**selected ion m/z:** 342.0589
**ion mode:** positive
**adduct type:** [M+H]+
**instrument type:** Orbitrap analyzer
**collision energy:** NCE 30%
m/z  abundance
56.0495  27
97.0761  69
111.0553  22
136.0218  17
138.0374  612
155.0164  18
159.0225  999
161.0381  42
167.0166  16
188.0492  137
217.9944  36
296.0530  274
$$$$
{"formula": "C13H15N3O4S2", "fragments": "296.0530 C12H14N3O2S2+, 159.0225 C5H7N2O2S+, 138.0374 C7H8NS+", "groups": "carboxylic acid; sulfonamide; thiophene; pyrazole", "smiles": "Cc1c(S(=O)(=O)N2CCc3sccc3C2C(=O)O)cnn1C", "name": "5-[(1,5-dimethyl-1H-pyrazol-4-yl)sulfonyl]-4H,5H,6H,7H-thieno[3,2-c]pyridine-4-carboxylic acid"}
